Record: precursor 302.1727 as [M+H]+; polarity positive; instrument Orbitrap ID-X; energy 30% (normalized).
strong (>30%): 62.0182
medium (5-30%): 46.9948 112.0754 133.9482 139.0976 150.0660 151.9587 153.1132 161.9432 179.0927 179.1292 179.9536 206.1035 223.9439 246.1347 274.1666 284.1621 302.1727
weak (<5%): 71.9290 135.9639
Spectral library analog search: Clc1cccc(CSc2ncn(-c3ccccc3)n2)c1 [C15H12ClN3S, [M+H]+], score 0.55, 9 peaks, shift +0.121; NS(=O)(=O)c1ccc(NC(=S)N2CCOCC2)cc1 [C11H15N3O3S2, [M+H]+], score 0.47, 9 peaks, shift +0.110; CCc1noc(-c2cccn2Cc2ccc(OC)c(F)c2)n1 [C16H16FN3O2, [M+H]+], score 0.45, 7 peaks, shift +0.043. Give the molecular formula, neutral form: C14H19N7O.
